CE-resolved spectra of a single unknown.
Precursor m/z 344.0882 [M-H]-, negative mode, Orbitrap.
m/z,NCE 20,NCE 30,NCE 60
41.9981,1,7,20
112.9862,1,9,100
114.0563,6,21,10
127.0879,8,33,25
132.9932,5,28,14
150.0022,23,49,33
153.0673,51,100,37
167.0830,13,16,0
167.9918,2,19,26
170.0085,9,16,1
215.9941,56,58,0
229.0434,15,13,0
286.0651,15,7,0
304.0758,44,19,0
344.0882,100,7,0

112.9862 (C5H2FS-) becomes the base peak at high energy, while 344.0882 (C14H16F2N3O3S-) holds that role at low energy.
1. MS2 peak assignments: 304.0758 C14H14N3O3S-; 286.0651 C14H12N3O2S-; 215.9941 C8H4F2NO2S-; 170.0085 C7H5FNOS-; 167.0830 C8H11N2O2-; 153.0673 C7H9N2O2-; 150.0022 C7H4NOS-; 127.0879 C6H11N2O-
2. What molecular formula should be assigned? C14H17F2N3O3S
3. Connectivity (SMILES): O=C(CNC(=O)c1ccsc1C(F)F)N1CCCC1C(=O)NC
